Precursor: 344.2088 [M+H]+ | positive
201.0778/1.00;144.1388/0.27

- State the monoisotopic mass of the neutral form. 343.2008
- Which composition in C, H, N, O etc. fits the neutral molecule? C18H25N5O2
- Can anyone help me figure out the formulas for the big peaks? 201.0778 C10H9N4O+, 144.1388 C8H18NO+
- Compound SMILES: Cc1cc(NC(=O)N2CCC(O)CC(C)(C)C2)n(-c2ccccn2)n1
- Which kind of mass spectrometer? Bruker timsTOF Pro 2
- Energy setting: 20 eV
- Collision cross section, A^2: 183.5
